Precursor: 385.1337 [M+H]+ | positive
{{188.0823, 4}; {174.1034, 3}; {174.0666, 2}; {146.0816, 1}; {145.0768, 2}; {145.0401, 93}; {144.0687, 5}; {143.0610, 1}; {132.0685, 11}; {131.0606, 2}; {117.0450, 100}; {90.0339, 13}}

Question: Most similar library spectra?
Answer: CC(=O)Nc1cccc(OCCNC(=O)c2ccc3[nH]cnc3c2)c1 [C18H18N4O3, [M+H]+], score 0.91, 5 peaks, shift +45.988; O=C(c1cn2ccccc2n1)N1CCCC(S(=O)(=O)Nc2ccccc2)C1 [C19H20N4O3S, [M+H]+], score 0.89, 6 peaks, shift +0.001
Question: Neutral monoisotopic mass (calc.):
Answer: 384.1256
Question: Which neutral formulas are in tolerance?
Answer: C19H20N4O3S (+2.1 ppm), C12H20F3N6O3P (-5.8 ppm), C16H24N4O3S2 (-6.7 ppm); 133 CHNOPSFCl formulas within 10 ppm
Question: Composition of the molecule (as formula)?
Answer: C19H20N4O3S
Question: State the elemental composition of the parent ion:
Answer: C19H21N4O3S+
Question: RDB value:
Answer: 12
Question: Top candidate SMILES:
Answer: O=C(c1ccc2[nH]cnc2c1)N1CCC(NS(=O)(=O)c2ccccc2)CC1
Question: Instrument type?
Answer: Bruker timsTOF Pro 2
Question: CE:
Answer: 60 eV
Question: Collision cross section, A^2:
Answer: 190.0
